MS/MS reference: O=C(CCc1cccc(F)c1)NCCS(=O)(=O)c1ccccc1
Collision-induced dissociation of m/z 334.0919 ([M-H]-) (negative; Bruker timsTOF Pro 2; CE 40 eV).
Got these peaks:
strong (>30%): 77.0401 141.0011
medium (5-30%): 63.9616 78.9858 93.0340 155.0171
weak (<5%): 78.9841 155.0134
Ion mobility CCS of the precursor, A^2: 177.4
